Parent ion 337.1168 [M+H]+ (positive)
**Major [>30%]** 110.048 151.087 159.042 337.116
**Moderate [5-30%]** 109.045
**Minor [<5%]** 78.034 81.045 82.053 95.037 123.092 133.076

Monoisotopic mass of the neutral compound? 336.1086
Composition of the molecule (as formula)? C17H15F3N2O2
Which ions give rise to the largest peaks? 159.042 C8H6F3+, 110.048 C5H6N2O+, 109.045 C7H6F+, 95.037 C5H5NO+, 82.053 C4H6N2+
Structure, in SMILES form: CC1CN(C(=O)Cc2ccccc2C(F)(F)F)c2cccnc2O1
MS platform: Bruker timsTOF Pro 2
CE: 20/40/60 eV combined
CCS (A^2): 170.1
